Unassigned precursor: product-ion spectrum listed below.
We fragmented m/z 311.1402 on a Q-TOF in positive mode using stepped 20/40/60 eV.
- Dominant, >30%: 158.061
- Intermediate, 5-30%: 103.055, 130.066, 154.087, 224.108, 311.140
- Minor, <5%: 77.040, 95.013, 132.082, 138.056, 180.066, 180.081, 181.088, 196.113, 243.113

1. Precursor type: [M+H]+
2. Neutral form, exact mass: 310.1317
3. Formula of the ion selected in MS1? C18H19N2O3+
4. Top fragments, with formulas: 158.061 C10H8NO+; 154.087 C8H12NO2+; 130.066 C9H8N+
5. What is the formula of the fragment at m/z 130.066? C9H8N+
6. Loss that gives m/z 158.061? C8H11NO2
7. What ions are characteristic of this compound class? 130.066 = indolylmethyl (quinolinium); 77.040 = phenyl
8. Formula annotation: C18H18N2O3
9. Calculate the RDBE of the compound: 11
10. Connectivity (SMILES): Cc1[nH]c2ccccc2c1C(=O)N1CCOC(c2ccco2)C1
